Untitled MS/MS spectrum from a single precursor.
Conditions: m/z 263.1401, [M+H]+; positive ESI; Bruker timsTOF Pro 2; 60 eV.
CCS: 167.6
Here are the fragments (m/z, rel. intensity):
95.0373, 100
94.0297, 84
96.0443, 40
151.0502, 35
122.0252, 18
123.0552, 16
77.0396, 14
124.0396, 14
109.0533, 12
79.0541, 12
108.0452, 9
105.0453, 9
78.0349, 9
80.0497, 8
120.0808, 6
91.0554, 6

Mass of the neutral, [M+H]+ basis: 263.1401 - 1.0073 = 262.1328 Da
Candidates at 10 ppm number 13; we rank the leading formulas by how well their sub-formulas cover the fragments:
C14H18N2O3 +4.1 ppm, 100%
C7H18N8OS +1.5 ppm, 96%
C8H19N6O2P +8.1 ppm, 84%
C9H16F2N6O -9.7 ppm, 84%
C11H19FN2O4 -0.2 ppm, 77%
Peak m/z 120.0808 is consistent with C8H10N+, a subformula of C14H18N2O3 but not of C7H18N8OS.
Fragment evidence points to C14H18N2O3; deviation +4.1 ppm, 7 rings plus double bonds.
Major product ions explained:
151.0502 C7H7N2O2+, loss of C7H12O
124.0396 C6H6NO2+, loss of C8H13NO
123.0552 C6H7N2O+, loss of C8H12O2
122.0252 C6H4NO2+, loss of C8H15NO
95.0373 C5H5NO+, loss of C9H14NO2
94.0297 C5H4NO+, loss of C9H15NO2
77.0396 C6H5+, loss of C8H14N2O3
Q: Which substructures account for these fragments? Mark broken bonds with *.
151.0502 *CN(*)C(=O)c1cncc(O)c1
124.0396 *C(=O)c1cncc(O)c1
122.0252 *C(=O)c1cncc(O)c1
95.0373 *c1cncc(O)c1
The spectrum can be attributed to 1-(5-hydroxypyridine-3-carbonyl)-1-azaspiro[4.4]nonan-4-ol, C14H18N2O3, O=C(c1cncc(O)c1)N1CCC(O)C12CCCC2.
